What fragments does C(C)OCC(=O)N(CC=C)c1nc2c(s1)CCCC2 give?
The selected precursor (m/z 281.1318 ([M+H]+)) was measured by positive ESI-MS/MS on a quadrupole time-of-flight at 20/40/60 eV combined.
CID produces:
strong (>30%): 207.096 [C11H15N2S+] 235.091 [C12H15N2OS+] 281.132 [C14H21N2O2S+]
medium (5-30%): 79.054 112.025 138.038 [C7H8NS+] 139.042 140.054 [C7H10NS+] 154.057 [C7H10N2S+] 165.048 [C8H9N2S+] 166.057 [C8H10N2S+] 167.063 [C8H11N2S+] 179.065 [C9H11N2S+] 181.044 [C8H9N2OS+] 193.044 [C9H9N2OS+] 194.051 [C9H10N2OS+] 195.095 [C10H15N2S+]
weak (<5%): 126.025 138.025 [C6H6N2S+]
Ion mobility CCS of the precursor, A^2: 163.0
